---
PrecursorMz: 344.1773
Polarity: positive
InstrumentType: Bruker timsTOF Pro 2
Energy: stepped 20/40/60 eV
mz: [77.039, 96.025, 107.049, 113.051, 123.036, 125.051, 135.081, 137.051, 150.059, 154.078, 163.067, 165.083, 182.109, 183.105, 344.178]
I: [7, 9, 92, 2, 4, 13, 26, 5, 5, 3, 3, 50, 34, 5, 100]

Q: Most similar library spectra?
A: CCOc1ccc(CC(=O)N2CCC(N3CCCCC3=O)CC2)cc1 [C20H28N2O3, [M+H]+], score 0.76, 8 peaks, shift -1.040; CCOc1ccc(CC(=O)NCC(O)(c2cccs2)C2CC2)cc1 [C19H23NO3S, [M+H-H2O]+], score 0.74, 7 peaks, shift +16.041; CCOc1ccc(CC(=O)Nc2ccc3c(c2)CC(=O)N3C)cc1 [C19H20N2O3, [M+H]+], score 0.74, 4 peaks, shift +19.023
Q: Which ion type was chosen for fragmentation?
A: [M+H]+
Q: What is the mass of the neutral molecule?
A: 343.1696
Q: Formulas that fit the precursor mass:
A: C21H26ClNO (-0.8 ppm), C19H22FN3O2 (+1.2 ppm), C13H24F3N3O4 (-5.4 ppm); 41 CHNOPSFCl formulas within 10 ppm
Q: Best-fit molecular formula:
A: C19H22FN3O2
Q: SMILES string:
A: CCOc1ccc(CC(=O)NC2CCN(c3ncccc3F)C2)cc1
